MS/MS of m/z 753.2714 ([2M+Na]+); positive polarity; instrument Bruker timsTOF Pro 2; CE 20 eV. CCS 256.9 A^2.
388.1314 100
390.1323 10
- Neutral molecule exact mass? 365.1409
- Formula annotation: C17H23N3O4S
- Any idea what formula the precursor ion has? C34H46N6NaO8S2+
